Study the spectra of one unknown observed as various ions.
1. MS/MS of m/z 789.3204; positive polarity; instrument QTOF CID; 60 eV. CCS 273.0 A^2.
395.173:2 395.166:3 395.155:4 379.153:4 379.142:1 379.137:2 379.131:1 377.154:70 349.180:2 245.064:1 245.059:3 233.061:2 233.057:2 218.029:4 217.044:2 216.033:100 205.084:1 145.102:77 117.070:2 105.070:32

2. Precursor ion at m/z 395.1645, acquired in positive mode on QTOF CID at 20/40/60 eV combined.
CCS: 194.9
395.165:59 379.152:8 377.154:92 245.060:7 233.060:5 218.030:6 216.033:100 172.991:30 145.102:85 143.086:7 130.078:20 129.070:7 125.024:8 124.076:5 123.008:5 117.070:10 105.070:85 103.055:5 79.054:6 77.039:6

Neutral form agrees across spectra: 394.1566 from 789.3204 as [2M+H]+; 394.1572 from 395.1645 as [M+H]+.
{"formula": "C19H26N2O5S", "fragments": "from the [M+H]+ precursor, 377.154 C19H25N2O4S+, 216.033 C8H10NO4S+, 172.991 C6H5O4S+, 145.102 C11H13+, 105.070 C8H9+", "smiles": "Cc1ccc(CC(CO)CNC(=O)c2cc(S(=O)(=O)N(C)C)c(C)o2)cc1"}
